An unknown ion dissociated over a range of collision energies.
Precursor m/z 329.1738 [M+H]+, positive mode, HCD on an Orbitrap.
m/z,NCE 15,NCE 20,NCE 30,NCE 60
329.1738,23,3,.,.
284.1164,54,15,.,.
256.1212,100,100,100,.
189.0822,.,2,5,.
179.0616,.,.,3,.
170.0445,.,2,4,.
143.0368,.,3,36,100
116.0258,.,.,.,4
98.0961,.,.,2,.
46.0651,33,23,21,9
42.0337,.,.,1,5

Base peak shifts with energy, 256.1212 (C12H19ClN3O+) first, then 143.0368 (C6H8ClN2+) at the top of the ramp.
FORMULA: C15H25ClN4O2
SMILES: Cc1nn(CC(=O)NC(CC(C)C)C(=O)N(C)C)c(C)c1Cl
